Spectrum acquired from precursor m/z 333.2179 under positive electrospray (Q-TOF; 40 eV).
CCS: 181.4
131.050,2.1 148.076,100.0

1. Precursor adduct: [M+H]+
2. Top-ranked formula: C19H28N2O3
3. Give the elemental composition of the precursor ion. C19H29N2O3+
4. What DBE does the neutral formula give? 7
5. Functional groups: amide, secondary amine, benzene ring
6. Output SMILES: CC(C)(CNC(=O)C1NCCOc2ccccc21)C1CCOCC1
